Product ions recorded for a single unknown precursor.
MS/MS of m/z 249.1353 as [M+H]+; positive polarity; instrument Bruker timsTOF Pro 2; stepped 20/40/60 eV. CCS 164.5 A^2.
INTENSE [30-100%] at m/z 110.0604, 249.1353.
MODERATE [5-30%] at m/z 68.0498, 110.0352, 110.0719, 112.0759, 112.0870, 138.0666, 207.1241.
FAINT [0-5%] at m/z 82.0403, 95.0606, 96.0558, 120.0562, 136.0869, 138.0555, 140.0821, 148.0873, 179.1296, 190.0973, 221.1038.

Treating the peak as [M+H]+ leaves a neutral of 249.1353 - 1.0073 = 248.1280 Da.
10 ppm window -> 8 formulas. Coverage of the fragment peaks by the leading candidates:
C9H17FN4O3 -1.8 ppm, 78%
C12H16N4O2 +2.8 ppm, 100%
C10H21N2O3P -3.9 ppm, 97%
C11H21ClN2O2 -4.6 ppm, 64%
C7H17ClN8 +6.3 ppm, 94%
C12H16N4O2 is favoured by the fragmentation data (+2.8 ppm; RDBE 7).
Reading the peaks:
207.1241 C10H15N4O+, loss of C2H2O
138.0666 C6H8N3O+, loss of C6H9NO
120.0562 C6H6N3+, loss of C6H11NO2
112.0870 C5H10N3+, loss of C7H7NO2
112.0759 C6H10NO+, loss of C6H7N3O
110.0719 C5H8N3+, loss of C7H9NO2
110.0604 C6H8NO+, loss of C6H9N3O
110.0352 C4H4N3O+, loss of C8H13NO
68.0498 C4H6N+, loss of C8H11N3O2
Parts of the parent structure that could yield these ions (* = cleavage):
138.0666 *C(=O)Nc1cnn(CC)c1
112.0870 *Nc1cnn(CC)c1
112.0759 *Cc1c(C)noc1C
110.0719 *Nc1cnn(CC)c1
In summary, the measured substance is CCn1cc(NC(=O)Cc2c(C)noc2C)cn1, of composition C12H16N4O2.
